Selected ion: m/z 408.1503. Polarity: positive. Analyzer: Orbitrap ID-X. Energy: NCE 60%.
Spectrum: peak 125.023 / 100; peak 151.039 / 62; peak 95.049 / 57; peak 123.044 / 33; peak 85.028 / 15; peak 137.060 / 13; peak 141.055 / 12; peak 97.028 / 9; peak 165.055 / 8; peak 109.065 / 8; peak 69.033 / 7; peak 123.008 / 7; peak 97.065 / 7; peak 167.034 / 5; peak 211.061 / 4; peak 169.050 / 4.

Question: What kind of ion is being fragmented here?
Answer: [M+NH4]+
Question: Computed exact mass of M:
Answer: 390.1162
Question: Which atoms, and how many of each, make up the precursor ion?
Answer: C16H26NO11+
Question: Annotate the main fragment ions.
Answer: 151.039 C8H7O3+, 125.023 C6H5O3+, 95.049 C6H7O+
Question: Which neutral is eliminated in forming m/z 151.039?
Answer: C8H19NO8
Question: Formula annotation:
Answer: C16H22O11
Question: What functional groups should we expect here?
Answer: carboxylic acid; lactone; alcohol; glycoside
Question: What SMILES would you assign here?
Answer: CC1OC(=O)CC2C(C(=O)O)=COC(OC3OC(CO)C(O)C(O)C3O)C12
